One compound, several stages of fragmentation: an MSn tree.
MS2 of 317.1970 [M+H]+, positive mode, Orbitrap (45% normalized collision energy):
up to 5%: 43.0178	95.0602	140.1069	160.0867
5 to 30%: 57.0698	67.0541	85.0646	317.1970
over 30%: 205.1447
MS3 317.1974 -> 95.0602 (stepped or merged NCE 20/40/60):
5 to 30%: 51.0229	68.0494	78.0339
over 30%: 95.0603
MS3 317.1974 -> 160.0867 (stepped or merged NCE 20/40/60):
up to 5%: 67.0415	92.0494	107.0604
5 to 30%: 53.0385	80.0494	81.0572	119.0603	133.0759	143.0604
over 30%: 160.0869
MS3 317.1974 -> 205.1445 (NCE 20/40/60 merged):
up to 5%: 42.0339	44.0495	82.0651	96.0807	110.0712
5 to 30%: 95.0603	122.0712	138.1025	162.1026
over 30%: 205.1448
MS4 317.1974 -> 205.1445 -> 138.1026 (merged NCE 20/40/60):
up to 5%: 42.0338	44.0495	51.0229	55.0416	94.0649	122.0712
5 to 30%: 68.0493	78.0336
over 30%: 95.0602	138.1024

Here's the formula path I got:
C17H25N4O2+ -(C12H18N2O2)-> C5H7N2+
C17H25N4O2+ -(C8H15NO2)-> C9H10N3+
C17H25N4O2+ -(C6H8O2)-> C11H17N4+ -(C4H5N)-> C7H12N3+
1. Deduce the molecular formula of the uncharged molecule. C17H24N4O2
2. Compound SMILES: O=C(C1CCOCC1)N1CC2CN(c3ccc(C)nn3)CC2C1
